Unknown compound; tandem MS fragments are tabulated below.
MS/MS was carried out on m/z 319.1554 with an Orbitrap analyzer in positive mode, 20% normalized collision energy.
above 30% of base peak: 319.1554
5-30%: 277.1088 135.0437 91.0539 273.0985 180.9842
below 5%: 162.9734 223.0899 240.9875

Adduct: [M+H]+
Formula: C19H18N4O
Name: 4-CYANO-N-{[1-(PROPAN-2-YL)-1H-1,3-BENZODIAZOL-5-YL]METHYL}BENZAMIDE
Smiles: CC(C)n1cnc2cc(CNC(=O)c3ccc(C#N)cc3)ccc21
